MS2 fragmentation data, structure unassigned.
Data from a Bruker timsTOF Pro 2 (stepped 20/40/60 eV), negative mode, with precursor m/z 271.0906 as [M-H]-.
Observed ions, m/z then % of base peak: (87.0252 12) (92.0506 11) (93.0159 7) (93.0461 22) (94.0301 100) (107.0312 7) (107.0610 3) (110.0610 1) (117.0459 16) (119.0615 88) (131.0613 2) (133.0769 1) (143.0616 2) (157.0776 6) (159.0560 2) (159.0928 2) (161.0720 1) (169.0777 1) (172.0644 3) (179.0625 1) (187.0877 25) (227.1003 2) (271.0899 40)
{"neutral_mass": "272.0972", "precursor_ion": "C12H13F2N2O3-", "fragments": "187.0877 C11H11N2O-, 119.0615 C7H7N2-, 117.0459 C7H5N2-, 107.0312 C4H5F2O-, 94.0301 C5H4NO-, 93.0461 C5H5N2-, 93.0159 C3H3F2O-, 87.0252 C4H4FO-", "formula": "C12H14F2N2O3", "rdbe": "6", "groups": "carboxylic acid, aniline nitrogen, pyridine, morpholine", "smiles": "CC1(C(F)F)CN(c2ncccc2C(=O)O)CCO1", "name": "2-[2-(difluoromethyl)-2-methylmorpholin-4-yl]pyridine-3-carboxylic acid"}
